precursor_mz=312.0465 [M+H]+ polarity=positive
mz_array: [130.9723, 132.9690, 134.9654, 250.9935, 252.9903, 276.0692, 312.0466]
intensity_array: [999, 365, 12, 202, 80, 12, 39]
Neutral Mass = 311.0383
Formula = C14H14ClNO3S
Fragments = 250.9935 C12H8ClO2S+; 130.9723 C5H4ClS+
Smiles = c1(Cl)ccc(COc2ccc(C(=O)NCCO)cc2)s1
Instrument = Bruker timsTOF Pro 2
Collision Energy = 20 eV
Ccs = 176.9
